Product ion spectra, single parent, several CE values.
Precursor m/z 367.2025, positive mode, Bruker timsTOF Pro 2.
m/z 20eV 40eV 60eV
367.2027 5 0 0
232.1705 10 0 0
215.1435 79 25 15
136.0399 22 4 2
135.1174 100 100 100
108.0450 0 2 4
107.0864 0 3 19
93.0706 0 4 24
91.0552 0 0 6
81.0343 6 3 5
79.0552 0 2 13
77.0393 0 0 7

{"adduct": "[M+H]+", "fragments": "215.1435 C15H19O+, 136.0399 C7H6NO2+, 135.1174 C10H15+, 107.0864 C8H11+, 93.0706 C7H9+, 79.0552 C6H7+", "formula": "C22H26N2O3", "smiles": "O=C(Cn1ccccc1=O)N(Cc1ccco1)C12CC3CC(CC(C3)C1)C2"}
